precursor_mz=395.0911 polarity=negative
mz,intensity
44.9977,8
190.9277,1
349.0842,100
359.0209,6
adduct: [M+HCOO]-
formula: C19H15ClN4O
smiles: Nc1n[nH]c2cc(-c3ccc(=O)n(Cc4cccc(Cl)c4)c3)ccc12
instrument: Orbitrap ID-X
collision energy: merged NCE 15/20
